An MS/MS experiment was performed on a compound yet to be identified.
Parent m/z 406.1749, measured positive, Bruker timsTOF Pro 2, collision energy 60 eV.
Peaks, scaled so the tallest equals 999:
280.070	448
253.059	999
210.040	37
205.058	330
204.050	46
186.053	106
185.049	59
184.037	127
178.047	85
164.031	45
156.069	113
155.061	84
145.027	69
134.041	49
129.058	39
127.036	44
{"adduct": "[M+H]+", "neutral_mass": "405.1664", "fragments": "280.070 C13H9F3N3O+; 253.059 C12H8F3N2O+; 205.058 C11H7F2N2+; 156.069 C10H8N2+; 155.061 C10H7N2+", "formula": "C21H22F3N3O2", "rdbe": "11", "smiles": "C=CCN(C(=O)c1nn(-c2ccccc2C(F)(F)F)c(C)cc1=O)C1CCCC1"}
